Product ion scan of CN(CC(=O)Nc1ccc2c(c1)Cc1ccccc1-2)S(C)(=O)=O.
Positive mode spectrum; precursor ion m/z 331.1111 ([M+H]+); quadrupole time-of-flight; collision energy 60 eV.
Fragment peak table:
strong (>30%): 87.0265 154.0690
medium (5-30%): 77.0385 78.9853 114.0375 122.0365 126.0381 165.0546 165.0703 180.0811
